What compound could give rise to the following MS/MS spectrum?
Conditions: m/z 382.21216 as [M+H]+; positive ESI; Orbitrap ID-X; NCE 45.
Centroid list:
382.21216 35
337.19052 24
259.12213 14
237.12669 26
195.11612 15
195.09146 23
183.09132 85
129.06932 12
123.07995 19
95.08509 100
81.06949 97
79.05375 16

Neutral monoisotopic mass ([M+H]+): 382.21216 - 1.0073 = 381.2049 Da
Only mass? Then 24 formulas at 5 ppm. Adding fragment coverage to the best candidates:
C22H27N3O3 -0.9 ppm, 97%
C13H29FN7O3P -1.2 ppm, 78%
C16H28N7O2P +1.8 ppm, 89%
C15H27N9OS -2.7 ppm, 85%
C15H24FN9O2 +3.1 ppm, 89%
Given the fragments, C22H27N3O3 is the most plausible formula (-0.9 ppm; RDBE 11).
So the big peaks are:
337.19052 C21H25N2O2+, loss of formamide (or NH3 + CO) (CH3NO)
195.09146 C13H11N2+, loss of C9H17NO3
183.09132 C12H11N2+, loss of C10H17NO3
123.07995 C8H11O+, loss of C14H17N3O2
95.08509 C7H11+, loss of C15H17N3O3
81.06949 C6H9+, loss of C16H19N3O3
79.05375 C6H7+, loss of C16H21N3O3
Which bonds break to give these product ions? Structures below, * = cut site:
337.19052 *c1nc(-c2ccc(C3CCC(CC(=O)OC)CC3)cc2)c(C)nc1C
183.09132 *c1ccc(-c2nc(*)c(C)nc2C)cc1
123.07995 *C(=O)CC1CCC(*)CC1
95.08509 *CC1CCC(*)CC1
Best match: c1(C)nc(C)c(C(N)=O)nc1-c1ccc(C2CCC(CC(=O)OC)CC2)cc1 [C22H27N3O3]
